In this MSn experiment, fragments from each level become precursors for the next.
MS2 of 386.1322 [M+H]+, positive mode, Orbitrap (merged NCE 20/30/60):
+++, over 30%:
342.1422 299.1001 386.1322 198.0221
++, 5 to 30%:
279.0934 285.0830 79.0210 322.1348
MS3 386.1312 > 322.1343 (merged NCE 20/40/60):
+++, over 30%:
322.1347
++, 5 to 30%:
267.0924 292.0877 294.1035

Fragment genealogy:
C20H18F2N3O3+ -(CHFO2)-> C19H17FN3O+
FORMULA	C20H17F2N3O3
SMILES	O=C(O)c1cn(-c2ccc(F)cc2)c2cc(N3CCNCC3)c(F)cc2c1=O
NAME	Sarafloxacin
